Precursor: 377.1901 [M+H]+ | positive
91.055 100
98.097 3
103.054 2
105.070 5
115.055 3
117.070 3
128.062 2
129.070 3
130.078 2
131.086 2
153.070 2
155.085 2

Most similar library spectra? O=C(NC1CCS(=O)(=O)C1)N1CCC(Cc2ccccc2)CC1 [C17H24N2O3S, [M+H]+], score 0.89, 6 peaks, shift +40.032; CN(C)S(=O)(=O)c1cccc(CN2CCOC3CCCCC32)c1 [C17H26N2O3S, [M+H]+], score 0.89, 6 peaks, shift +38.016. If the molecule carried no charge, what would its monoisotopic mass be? 376.1821. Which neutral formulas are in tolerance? C20H25F5O (+0.7 ppm), C20H28N2O3S (+2.0 ppm), C15H28F4N2O2S (+5.5 ppm), C13H31ClFN4O3P (+5.8 ppm); 76 CHNOPSFCl formulas within 10 ppm. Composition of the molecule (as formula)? C20H28N2O3S. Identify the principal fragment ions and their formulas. 115.055 C9H7+, 105.070 C8H9+, 91.055 C7H7+. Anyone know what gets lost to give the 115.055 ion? C11H22N2O3S. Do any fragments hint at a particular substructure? 91.055 = benzyl/tropylium. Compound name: N-cyclopentyl-1-[2-(3-phenylcyclobutyl)acetyl]azetidine-3-sulfonamide. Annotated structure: C(C(=O)N1CC(S(=O)(=O)NC2CCCC2)C1)C1CC(c2ccccc2)C1. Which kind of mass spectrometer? Bruker timsTOF Pro 2. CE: 60 eV. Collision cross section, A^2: 197.4.
